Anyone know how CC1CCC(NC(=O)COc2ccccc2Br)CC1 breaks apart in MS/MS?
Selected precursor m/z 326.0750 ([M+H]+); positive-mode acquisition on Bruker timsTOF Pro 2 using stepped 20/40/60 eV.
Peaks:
Abundant (above 30% of base peak): [184.960 [C7H6BrO+],229.982 [C8H9BrNO2+],326.076 [C15H21BrNO2+],78.046 [C6H6+],154.950 [C6H4Br+]]
Less abundant (5-30%): [156.965 [C6H6Br+],77.039 [C6H5+],97.101 [C7H13+],154.123 [C9H16NO+],106.041 [C7H6O+],105.034 [C7H5O+],76.031 [C6H4+]]
Low abundance (below 5%): [201.987 [C7H9BrNO+],81.070 [C6H9+]]
